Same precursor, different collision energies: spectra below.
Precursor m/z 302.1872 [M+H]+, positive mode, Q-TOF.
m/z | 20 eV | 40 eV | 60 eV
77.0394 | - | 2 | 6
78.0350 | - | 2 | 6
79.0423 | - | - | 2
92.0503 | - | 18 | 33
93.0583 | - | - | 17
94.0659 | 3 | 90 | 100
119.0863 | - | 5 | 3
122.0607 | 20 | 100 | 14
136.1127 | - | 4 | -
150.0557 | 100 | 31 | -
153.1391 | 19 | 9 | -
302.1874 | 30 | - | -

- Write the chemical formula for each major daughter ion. 153.1391 C9H17N2+, 122.0607 C7H8NO+, 94.0659 C6H8N+, 93.0583 C6H7N+, 92.0503 C6H6N+
- Elemental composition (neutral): C17H23N3O2
- SMILES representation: c1cc(C)cc(=O)n1Cc1nc(C2CC(C)CC(C)C2)no1
